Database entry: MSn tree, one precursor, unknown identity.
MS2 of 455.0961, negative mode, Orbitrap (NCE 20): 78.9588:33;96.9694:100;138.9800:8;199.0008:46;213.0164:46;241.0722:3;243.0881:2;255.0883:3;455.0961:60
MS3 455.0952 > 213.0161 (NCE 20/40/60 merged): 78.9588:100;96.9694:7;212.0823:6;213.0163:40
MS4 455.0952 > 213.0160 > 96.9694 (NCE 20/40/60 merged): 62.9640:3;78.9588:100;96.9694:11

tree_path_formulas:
C17H20N4O9P- -(C12H10N4O2)-> C5H10O7P-
1. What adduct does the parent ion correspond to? [M-H]-
2. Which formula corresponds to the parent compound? C17H21N4O9P
3. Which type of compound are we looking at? Flavin nucleotides
4. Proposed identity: flavin mononucleotide
5. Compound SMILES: OC(COP(=O)(O)O)C(O)C(O)Cn1c2nc(=O)[nH]c(=O)c-2nc2cc(C)c(C)cc21
6. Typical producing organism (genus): Homo
